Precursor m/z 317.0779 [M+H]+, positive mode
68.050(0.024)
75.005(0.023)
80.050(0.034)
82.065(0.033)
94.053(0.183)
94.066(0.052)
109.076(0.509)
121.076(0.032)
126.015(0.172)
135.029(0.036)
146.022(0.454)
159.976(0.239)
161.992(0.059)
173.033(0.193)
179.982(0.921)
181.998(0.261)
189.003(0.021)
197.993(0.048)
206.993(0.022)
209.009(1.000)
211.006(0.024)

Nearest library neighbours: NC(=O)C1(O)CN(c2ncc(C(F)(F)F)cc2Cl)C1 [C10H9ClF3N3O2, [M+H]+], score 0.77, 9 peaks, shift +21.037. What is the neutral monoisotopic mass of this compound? 316.0703. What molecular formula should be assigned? C13H12ClF3N4. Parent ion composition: C13H13ClF3N4+. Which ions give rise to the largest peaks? 209.009 C7H5ClF3N2+; 181.998 C6H4ClF3N+; 179.982 C6H2ClF3N+; 173.033 C7H4F3N2+; 159.976 C6HClF2N+; 146.022 C6H3F3N+; 109.076 C6H9N2+; 94.053 C5H6N2+. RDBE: 8. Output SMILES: Cn1cnc2c1CCN(c1ncc(C(F)(F)F)cc1Cl)C2. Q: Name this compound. 3-chloro-2-{1-methyl-1H,4H,5H,6H,7H-imidazo[4,5-c]pyridin-5-yl}-5-(trifluoromethyl)pyridine. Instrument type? Bruker timsTOF Pro 2. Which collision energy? 60 eV. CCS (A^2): 169.4.
